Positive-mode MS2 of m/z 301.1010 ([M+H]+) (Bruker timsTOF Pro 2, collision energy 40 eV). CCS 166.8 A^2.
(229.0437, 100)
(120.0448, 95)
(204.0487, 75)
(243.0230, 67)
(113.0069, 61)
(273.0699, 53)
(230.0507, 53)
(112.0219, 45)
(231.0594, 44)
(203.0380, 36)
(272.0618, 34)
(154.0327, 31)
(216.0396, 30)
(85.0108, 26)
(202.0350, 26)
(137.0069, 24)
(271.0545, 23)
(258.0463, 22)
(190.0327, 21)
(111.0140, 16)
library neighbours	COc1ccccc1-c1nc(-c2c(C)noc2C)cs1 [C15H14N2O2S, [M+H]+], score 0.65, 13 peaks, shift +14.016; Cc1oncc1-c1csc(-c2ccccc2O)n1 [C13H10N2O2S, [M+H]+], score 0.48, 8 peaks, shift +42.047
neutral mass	300.0932
candidate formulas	C16H16N2O2S (+1.6 ppm), C18H17ClO2 (+6.7 ppm), C16H13FN2O3 (+9.0 ppm); 49 CHNOPSFCl formulas within 10 ppm
formula	C16H16N2O2S
fragments	273.0699 C14H13N2O2S+; 231.0594 C12H11N2OS+; 230.0507 C12H10N2OS+; 229.0437 C12H9N2OS+; 204.0487 C11H10NOS+
rdbe	10
smiles	CCOc1ccccc1-c1nc(-c2c(C)noc2C)cs1
